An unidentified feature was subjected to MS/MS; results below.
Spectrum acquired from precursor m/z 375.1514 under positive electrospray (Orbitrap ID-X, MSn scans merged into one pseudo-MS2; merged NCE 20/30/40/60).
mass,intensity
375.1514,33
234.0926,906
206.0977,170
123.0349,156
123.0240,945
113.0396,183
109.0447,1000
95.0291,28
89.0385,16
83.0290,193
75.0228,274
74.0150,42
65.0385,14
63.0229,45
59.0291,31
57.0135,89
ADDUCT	[M+H]+
FORMULA	C20H20F2N2O3
RDBE	11
SMILES	C(=O)(NOCc1ccc(F)cc1)C1CCCN(C(=O)c2ccc(F)cc2)C1
